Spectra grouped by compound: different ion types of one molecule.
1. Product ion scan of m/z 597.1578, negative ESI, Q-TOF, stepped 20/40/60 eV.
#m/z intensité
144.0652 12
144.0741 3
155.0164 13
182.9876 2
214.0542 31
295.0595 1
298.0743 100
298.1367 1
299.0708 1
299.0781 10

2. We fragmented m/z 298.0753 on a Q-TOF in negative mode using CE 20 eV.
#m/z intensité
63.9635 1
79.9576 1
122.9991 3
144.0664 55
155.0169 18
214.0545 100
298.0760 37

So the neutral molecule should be 299.0825 from 597.1578 as [2M-H]-, 299.0826 from 298.0753 as [M-H]-.
Neutral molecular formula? C13H17NO5S. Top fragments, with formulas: from the [2M-H]- precursor, 298.0743 C13H16NO5S-, 214.0542 C9H12NO3S-, 155.0164 C7H7O2S-, 144.0652 C6H10NO3-. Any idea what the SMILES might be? O=C(O)CC1CN(S(=O)(=O)Cc2ccccc2)CCO1.
